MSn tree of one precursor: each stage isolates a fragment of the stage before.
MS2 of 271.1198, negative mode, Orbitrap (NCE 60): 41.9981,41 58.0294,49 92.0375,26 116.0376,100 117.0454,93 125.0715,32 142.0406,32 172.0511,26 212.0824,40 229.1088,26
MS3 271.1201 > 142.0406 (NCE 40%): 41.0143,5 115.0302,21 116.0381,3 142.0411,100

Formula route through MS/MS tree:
C14H15N4O2- -(C6H11NO2)-> C8H4N3-
Adduct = [M-H]-
Formula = C14H16N4O2
Smiles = CC(=O)NC1CCN(C(=O)c2ccc3nc[nH]c3c2)C1
